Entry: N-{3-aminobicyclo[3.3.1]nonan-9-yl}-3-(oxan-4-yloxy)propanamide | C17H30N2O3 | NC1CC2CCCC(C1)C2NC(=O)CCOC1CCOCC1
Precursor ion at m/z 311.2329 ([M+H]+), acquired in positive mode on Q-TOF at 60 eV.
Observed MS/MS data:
strong (>30%): 77.040 [C6H5+] 79.055 [C6H7+] 93.071 [C7H9+] 121.102 [C9H13+]
medium (5-30%): 67.056 [C5H7+] 72.046 [C3H6NO+] 90.055 [C3H8NO2+] 91.055 [C7H7+] 96.081 [C6H10N+] 102.056 [C4H8NO2+] 105.071 [C8H9+] 138.128 [C9H16N+] 192.138 [C12H18NO+]
weak (<5%): 119.087 [C9H11+] 150.128 [C10H16N+] 210.148
